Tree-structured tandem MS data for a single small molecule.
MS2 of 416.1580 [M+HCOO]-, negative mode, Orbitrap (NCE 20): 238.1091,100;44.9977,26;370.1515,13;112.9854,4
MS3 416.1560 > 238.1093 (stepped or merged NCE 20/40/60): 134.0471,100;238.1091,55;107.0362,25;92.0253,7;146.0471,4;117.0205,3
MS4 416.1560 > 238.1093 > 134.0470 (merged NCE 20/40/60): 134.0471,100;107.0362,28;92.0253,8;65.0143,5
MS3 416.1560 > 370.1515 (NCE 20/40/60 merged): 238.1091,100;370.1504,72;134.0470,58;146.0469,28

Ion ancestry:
C19H22N5O6- -(C6H10O6)-> C13H12N5- -(C8H8)-> C5H4N5-
C19H22N5O6- -(CH2O2)-> C18H20N5O4-
{"formula": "C18H21N5O4", "smiles": "C1(O)C(CO)OC(n2cnc3c(NCCc4ccccc4)ncnc32)C1O"}
